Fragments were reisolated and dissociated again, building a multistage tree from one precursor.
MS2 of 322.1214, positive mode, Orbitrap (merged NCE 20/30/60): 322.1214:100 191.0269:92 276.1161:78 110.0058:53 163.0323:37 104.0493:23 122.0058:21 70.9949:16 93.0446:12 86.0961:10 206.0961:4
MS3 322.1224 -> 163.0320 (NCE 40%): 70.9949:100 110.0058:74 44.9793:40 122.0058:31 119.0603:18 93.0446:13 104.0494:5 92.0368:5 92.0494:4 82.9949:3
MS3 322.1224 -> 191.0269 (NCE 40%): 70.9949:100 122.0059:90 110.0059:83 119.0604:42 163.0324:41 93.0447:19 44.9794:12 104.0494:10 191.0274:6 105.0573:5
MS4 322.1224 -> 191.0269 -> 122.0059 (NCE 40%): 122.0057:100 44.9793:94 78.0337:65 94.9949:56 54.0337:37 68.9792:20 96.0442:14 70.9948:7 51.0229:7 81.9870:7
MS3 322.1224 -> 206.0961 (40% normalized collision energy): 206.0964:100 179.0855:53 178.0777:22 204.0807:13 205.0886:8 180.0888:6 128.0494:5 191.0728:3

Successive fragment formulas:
C15H20N3O3S+ -(C7H13NO3)-> C8H7N2S+
C15H20N3O3S+ -(C6H13NO2)-> C9H7N2OS+
1. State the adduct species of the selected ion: [M+H]+
2. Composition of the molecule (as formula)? C15H19N3O3S
3. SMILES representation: C(=O)(O)C(CC(C)C)NC(=O)c1sc(-n2cccc2)nc1C
4. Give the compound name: EiM08-09945
